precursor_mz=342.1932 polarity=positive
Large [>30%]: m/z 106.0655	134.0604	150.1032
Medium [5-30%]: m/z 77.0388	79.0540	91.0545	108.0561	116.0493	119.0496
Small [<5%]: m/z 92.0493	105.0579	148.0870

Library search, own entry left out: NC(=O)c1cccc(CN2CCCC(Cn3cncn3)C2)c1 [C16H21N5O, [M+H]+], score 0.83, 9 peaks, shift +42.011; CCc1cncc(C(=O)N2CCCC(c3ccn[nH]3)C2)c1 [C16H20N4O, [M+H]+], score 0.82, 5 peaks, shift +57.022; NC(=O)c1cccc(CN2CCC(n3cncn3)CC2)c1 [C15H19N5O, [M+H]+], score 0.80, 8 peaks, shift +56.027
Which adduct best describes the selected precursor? [M+H]+
Enter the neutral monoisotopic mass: 341.1852
Formulas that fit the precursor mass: C18H23N5O2 (+2.2 ppm), C15H27ClF3N3 (+4.0 ppm), C13H24ClN9 (+4.7 ppm); 32 CHNOPSFCl formulas within 10 ppm
Molecular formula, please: C18H23N5O2
Which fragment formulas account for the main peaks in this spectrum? 150.1032 C8H12N3+, 134.0604 C8H8NO+, 116.0493 C8H6N+, 108.0561 C5H6N3+, 106.0655 C7H8N+, 91.0545 C7H7+, 79.0540 C6H7+, 77.0388 C6H5+
Any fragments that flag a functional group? 91.0545 = benzyl/tropylium; 77.0388 = phenyl
Proposed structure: CN(Cc1cccc(C(N)=O)c1)C1CCCN(c2cnn(C)c2)C1=O
Instrument: Bruker timsTOF Pro 2
Collision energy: 60 eV
CCS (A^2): 187.1
